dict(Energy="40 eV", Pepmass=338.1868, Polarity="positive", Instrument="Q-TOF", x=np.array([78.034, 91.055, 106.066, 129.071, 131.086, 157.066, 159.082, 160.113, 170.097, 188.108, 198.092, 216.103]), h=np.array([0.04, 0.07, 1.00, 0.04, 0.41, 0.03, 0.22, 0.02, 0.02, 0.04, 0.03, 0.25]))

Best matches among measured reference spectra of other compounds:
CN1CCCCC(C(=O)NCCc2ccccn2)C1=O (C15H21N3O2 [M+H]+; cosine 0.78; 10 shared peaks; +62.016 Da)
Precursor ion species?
[M+H]+
Which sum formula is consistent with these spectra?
C20H23N3O2
Enter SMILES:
CN1CCC(Cc2ccccc2)(C(=O)NCCc2ccccn2)C1=O
